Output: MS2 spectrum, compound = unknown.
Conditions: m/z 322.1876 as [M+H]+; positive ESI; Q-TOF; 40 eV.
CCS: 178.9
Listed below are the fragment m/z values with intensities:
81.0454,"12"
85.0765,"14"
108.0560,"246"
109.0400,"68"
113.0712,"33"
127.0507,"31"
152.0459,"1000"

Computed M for [M+H]+: 322.1876 - 1.0073 = 321.1803
Entry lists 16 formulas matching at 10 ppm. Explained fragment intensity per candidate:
C15H23N5O3 +0.7 ppm, 100%
C13H25F2N5S +1.4 ppm, 98%
C13H22F3N5O +8.3 ppm, 100%
Candidate C15H23N5O3 preferred (+0.7 ppm, RDBE 7); candidates such as C13H22F3N5O achieve the same coverage only with more heteroatom kinds.
Interpreting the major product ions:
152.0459 C6H6N3O2+, loss of C9H18N2O
113.0712 C5H9N2O+, loss of C10H15N3O2
109.0400 C5H5N2O+, loss of C10H19N3O2
108.0560 C5H6N3+, loss of C10H18N2O3
Fragment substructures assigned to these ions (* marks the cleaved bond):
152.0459 *C(=O)Nc1ccnc(OC)n1
109.0400 *c1ccnc(OC)n1
Compound: c1(NC(=O)N2CCN(C(=O)C(C)(C)C)CC2)ccnc(OC)n1; Formula: C15H23N5O3
